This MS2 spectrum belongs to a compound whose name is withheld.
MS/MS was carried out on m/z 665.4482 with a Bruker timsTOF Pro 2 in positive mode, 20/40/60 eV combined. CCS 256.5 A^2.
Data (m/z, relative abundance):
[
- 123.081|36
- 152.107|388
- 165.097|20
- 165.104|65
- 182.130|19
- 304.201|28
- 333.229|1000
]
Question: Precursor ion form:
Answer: [2M+H]+
Question: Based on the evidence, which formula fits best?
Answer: C18H28N4O2
Question: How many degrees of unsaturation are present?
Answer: 7
Question: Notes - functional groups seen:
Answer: amide; secondary amine; piperidine
Question: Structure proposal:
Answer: CCc1n[nH]c(=O)c(CNC(=O)C2CC2C2CCNCC2)c1CC
